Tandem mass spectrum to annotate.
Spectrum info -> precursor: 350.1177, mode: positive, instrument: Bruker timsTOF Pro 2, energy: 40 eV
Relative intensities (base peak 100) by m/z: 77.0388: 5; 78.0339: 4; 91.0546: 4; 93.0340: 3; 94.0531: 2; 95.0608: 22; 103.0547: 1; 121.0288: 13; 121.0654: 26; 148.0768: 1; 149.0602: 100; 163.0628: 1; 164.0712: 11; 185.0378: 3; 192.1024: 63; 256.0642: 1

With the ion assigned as [M+H]+, the free molecule has mass 350.1177 - 1.0073 = 349.1104.
Of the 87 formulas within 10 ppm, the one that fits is C16H19N3O4S (+2.3 ppm, RDBE 9).
Fragment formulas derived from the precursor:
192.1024 C11H14NO2+, loss of C5H6N2O2S
164.0712 C9H10NO2+, loss of C7H10N2O2S
149.0602 C9H9O2+, loss of C7H11N3O2S
121.0654 C8H9O+, loss of C8H11N3O3S
121.0288 C7H5O2+, loss of C9H15N3O2S
95.0608 C5H7N2+, loss of C11H13NO4S
91.0546 C7H7+, loss of C9H13N3O4S
78.0339 C5H4N+, loss of C11H16N2O4S
77.0388 C6H5+, loss of C10H15N3O4S; phenyl
Note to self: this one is CCOc1cccc(C(=O)NCCS(=O)(=O)Nc2ccccn2)c1, C16H19N3O4S.
